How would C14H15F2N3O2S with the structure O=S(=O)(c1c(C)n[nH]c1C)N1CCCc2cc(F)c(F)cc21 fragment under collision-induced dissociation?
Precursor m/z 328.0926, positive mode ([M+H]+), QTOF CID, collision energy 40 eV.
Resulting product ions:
strong (>30%): 96.0691 [C5H8N2+] 168.0627 [C9H8F2N+] 169.0703
medium (5-30%): 95.0612 154.0462 [C8H6F2N+] 161.0385
weak (<5%): 148.0563 153.0394
